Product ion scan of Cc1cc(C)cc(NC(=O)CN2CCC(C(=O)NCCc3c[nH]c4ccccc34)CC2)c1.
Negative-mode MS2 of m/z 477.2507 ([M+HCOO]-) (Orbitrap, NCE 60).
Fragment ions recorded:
41.9983 ... 0.10 <CNO->
44.9979 ... 0.15
98.0613 ... 0.04 <C5H8NO->
120.0819 ... 0.68 <C8H10N->
121.0407 ... 0.05
124.0769 ... 0.05 <C7H10NO->
139.0878 ... 1.00 <C7H11N2O->
142.0661 ... 0.05 <C10H8N->
149.0721 ... 0.04 <C8H9N2O->
159.0930 ... 0.05 <C10H11N2->
167.0827 ... 0.28 <C8H11N2O2->
177.1037 ... 0.10 <C10H13N2O->
270.1620 ... 0.25 <C16H20N3O->
282.1619 ... 0.62 <C17H20N3O->
288.1726 ... 0.56 <C16H22N3O2->
431.2475 ... 0.06 <C26H31N4O2->
